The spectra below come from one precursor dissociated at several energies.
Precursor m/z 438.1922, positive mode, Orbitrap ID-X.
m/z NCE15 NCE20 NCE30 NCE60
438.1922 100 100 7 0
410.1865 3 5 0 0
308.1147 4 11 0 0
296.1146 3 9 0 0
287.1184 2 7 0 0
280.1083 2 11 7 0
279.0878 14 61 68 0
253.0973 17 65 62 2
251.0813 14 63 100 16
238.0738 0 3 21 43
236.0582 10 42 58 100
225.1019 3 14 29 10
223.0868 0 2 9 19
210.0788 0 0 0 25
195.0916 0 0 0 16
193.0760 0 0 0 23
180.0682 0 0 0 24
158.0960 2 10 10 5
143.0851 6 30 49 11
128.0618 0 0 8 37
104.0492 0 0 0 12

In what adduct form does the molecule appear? [M+H]+. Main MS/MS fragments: 308.1147 C16H14N5O2+, 279.0878 C15H11N4O2+, 158.0960 C11H12N+, 143.0851 C11H11+, 128.0618 C10H8+. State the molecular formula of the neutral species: C26H23N5O2. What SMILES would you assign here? c1(C2=CCN(C(=O)c3nnn(-c4ccccc4OC)c3-c3ccccn3)CC2)ccccc1.
